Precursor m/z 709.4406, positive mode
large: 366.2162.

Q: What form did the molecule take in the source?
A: [2M+Na]+
Q: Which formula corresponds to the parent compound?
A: C20H29N3O2
Q: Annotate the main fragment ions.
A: 366.2162 C20H29N3NaO2+
Q: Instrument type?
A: Bruker timsTOF Pro 2
Q: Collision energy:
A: 20 eV
Q: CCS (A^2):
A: 272.0
